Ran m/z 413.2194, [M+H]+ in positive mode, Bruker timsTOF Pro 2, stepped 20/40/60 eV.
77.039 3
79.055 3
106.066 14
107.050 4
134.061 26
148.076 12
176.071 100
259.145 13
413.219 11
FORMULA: C22H28N4O4
DIAGNOSTIC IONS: 77.039 = phenyl
SMILES: CC(=O)Nc1cccc(C(=O)N2CCCCC2c2nnc(C3CCOCC3)o2)c1C
